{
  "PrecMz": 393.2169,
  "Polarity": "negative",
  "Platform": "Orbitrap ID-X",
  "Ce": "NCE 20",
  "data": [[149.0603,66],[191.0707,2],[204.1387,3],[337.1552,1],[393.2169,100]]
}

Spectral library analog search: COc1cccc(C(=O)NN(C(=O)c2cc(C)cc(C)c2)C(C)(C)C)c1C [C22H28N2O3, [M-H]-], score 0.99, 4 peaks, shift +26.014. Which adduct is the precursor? [M-H]-. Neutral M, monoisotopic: 394.2256. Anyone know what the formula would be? C24H30N2O3. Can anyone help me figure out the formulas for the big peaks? 149.0603 C9H9O2-. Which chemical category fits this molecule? Benzopyrans / 1-benzopyrans. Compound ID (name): chromafenozide. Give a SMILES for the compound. c1c(C)cc(C)cc1C(=O)N(NC(=O)c1ccc2c(c1C)CCCO2)C(C)(C)C.
